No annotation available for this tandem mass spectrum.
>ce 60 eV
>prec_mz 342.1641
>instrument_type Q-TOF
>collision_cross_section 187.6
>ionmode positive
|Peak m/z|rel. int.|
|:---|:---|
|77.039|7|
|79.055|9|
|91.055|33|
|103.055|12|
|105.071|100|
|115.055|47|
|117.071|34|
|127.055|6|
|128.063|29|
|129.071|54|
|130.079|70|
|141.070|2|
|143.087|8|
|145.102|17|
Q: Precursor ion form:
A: [M+H]+
Q: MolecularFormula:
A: C19H23N3OS
Q: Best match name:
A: N-cyclopropyl-4-ethyl-N-[3-(2-methylphenyl)cyclobutyl]-1,2,3-thiadiazole-5-carboxamide
Q: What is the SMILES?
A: CCc1nnsc1C(=O)N(C1CC1)C1CC(c2ccccc2C)C1
